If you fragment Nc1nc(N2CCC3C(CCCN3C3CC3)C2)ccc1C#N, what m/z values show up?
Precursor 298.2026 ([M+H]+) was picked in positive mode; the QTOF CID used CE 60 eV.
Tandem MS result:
67.055(10%),70.065(11%),77.039(19%),79.055(13%),80.050(12%)
91.029(29%),96.081(21%),108.081(10%),118.040(100%),120.056(13%)
136.112(10%),147.067(42%),161.082(16%),171.068(13%),185.082(11%)
197.082(12%)
Collision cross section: 168.1
